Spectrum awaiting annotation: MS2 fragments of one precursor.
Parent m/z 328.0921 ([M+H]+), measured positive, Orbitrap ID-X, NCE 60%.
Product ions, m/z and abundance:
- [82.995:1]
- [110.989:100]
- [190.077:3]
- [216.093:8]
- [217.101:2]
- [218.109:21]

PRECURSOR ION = C17H15FN3OS+
FORMULA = C17H14FN3OS
SMILES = O=C(c1ccsc1)N1CCCn2cc(-c3ccccc3F)nc21
NAME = 2-(2-FLUOROPHENYL)-8-(THIOPHENE-3-CARBONYL)-5H,6H,7H,8H-IMIDAZO[1,2-A]PYRIMIDINE
